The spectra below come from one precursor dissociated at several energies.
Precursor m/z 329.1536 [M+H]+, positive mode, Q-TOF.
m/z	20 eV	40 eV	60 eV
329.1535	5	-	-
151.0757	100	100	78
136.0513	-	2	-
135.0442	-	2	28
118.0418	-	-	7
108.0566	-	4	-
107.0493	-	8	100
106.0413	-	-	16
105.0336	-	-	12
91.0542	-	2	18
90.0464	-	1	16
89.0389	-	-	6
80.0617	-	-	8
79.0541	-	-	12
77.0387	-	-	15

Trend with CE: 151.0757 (C9H11O2+) dominant early, 107.0493 (C7H7O+) dominant late.
Annotate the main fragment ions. 151.0757 C9H11O2+, 135.0442 C8H7O2+, 107.0493 C7H7O+, 106.0413 C7H6O+, 105.0336 C7H5O+, 91.0542 C7H7+, 90.0464 C7H6+, 79.0541 C6H7+. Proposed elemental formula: C15H24N2O4S. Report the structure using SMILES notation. CNS(=O)(=O)C1CCCN(Cc2ccc(OC)c(OC)c2)C1.
